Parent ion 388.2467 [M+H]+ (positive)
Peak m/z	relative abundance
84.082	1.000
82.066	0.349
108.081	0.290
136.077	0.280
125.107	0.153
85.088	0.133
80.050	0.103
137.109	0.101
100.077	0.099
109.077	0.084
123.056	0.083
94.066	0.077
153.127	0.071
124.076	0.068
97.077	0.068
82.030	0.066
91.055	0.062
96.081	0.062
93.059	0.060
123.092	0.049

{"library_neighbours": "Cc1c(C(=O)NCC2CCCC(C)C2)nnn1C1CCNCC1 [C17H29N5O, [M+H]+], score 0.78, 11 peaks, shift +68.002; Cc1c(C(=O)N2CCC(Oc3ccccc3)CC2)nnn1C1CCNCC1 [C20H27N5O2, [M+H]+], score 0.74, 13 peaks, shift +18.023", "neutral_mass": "387.2383", "formula": "C19H29N7O2", "diagnostic_ions": "84.082 = tetrahydropyridinium (piperidine type)", "smiles": "Cc1c(C(=O)NC(C)c2nc(C3CCCCC3)no2)nnn1C1CCNCC1", "instrument": "Bruker timsTOF Pro 2", "collision_energy": "60 eV", "ccs": "216.3"}
